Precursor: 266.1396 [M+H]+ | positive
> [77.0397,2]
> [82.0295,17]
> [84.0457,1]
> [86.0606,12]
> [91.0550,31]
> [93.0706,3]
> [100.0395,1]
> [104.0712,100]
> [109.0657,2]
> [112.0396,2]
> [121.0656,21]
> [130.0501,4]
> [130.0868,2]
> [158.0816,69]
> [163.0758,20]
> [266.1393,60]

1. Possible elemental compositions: C14H19NO4 (+3.5 ppm), C12H21F2NOS (+4.3 ppm), C8H20N5O3P (+7.3 ppm), C7H16FN7O3 (+9.3 ppm); 14 CHNOPSFCl formulas within 10 ppm
2. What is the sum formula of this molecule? C14H19NO4
3. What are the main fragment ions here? 163.0758 C10H11O2+, 158.0816 C7H12NO3+, 130.0501 C5H8NO3+, 121.0656 C8H9O+, 104.0712 C4H10NO2+, 91.0550 C7H7+, 86.0606 C4H8NO+, 82.0295 C4H4NO+
4. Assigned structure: Cc1cccc(OCCC(=O)N2CC(O)(CO)C2)c1
5. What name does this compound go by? 1-[3-hydroxy-3-(hydroxymethyl)azetidin-1-yl]-3-(3-methylphenoxy)propan-1-one
6. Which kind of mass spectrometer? Bruker timsTOF Pro 2
7. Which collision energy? 20/40/60 eV combined
